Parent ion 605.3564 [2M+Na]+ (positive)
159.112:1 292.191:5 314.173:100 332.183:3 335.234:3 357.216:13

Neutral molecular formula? C17H25NO3. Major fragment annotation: 314.173 C17H25NNaO3+. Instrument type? Bruker timsTOF Pro 2. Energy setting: stepped 20/40/60 eV. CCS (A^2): 255.1.
